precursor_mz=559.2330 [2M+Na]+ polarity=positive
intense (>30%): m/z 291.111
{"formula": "C16H16N2O2", "precursor_ion": "C32H32N4NaO4+", "fragments": "291.111 C16H16N2NaO2+", "instrument": "Bruker timsTOF Pro 2", "collision_energy": "20 eV", "ccs": "236.7"}
